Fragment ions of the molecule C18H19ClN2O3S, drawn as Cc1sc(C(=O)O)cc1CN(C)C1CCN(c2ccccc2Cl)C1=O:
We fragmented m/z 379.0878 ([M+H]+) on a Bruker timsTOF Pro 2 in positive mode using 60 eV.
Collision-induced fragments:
155.017 / 100
127.022 / 32
109.011 / 20
77.039 / 19
137.006 / 17
111.027 / 17
140.027 / 15
67.055 / 7
85.011 / 5
99.026 / 4
